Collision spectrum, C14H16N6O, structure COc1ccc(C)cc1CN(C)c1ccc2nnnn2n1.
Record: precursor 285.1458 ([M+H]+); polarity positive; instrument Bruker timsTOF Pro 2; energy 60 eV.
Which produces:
'77.0390' '100' / '79.0546' '81' / '81.0704' '11' / '91.0550' '7' / '103.0551' '60' / '105.0706' '100' / '130.0660' '2' / '135.0807' '2' / '148.0774' '2'
Ion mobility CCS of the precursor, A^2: 167.6
